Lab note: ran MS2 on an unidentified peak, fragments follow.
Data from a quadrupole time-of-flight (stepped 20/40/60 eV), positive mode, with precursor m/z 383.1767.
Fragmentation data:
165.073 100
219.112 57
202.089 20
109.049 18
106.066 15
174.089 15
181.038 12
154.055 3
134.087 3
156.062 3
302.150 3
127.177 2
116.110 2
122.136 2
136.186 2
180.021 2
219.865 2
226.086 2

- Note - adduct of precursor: [M+H]+
- Elemental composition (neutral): C22H23FN2O3
- Elucidated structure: O=C(Cc1ccc(NC(=O)C2CC2)cc1)NC1CCCOc2cc(F)ccc21
